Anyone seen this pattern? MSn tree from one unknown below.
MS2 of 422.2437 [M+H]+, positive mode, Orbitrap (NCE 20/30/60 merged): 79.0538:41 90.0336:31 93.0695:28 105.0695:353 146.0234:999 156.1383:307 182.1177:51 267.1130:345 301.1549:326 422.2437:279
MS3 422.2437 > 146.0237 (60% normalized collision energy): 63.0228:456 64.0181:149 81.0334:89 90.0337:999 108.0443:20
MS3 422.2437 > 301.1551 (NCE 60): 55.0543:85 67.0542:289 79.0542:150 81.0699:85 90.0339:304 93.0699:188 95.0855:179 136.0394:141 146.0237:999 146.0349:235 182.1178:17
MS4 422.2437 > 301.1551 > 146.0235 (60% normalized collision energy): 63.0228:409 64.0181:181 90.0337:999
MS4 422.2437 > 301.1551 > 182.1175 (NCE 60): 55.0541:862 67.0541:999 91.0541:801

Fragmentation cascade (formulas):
C25H32N3O3+ -(C17H28N2O)-> C8H4NO2+
C25H32N3O3+ -(C8H11N)-> C17H21N2O3+ -(C9H17NO)-> C8H4NO2+
C25H32N3O3+ -(C8H11N)-> C17H21N2O3+ -(C7H5NO)-> C10H16NO2+
What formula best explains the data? C25H31N3O3. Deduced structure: O=C(NCCc1ccccc1)c1ccc(NC(=O)N2CCC(C3CCOCC3)C2)cc1.
